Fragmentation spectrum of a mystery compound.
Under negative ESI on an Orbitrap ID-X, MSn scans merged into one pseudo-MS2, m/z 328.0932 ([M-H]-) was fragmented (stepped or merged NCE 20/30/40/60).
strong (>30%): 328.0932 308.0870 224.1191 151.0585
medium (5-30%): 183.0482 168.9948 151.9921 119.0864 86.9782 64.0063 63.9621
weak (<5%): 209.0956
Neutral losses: FH (hydrogen fluoride) to 308.0870. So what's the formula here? C14H17F2N3O2S. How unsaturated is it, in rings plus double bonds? 7. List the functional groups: sulfonamide; benzene ring; pyrazole. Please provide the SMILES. Cc1cc(C)c(S(=O)(=O)Nc2c(C(F)F)n[nH]c2C)c(C)c1.
